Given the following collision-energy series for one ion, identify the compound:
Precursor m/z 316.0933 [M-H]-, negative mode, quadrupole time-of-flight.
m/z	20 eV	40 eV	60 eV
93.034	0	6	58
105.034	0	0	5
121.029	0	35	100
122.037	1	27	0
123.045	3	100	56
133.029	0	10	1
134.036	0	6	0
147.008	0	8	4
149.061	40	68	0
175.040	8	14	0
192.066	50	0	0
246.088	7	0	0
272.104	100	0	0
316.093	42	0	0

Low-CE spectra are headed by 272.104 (C14H14N3O3-); high-CE spectra are headed by 121.029 (C7H5O2-).
- Predicted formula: C15H15N3O5
- Give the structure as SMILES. O=C(O)Cn1ccc(NC(=O)Cc2ccc3c(c2)OCCO3)n1
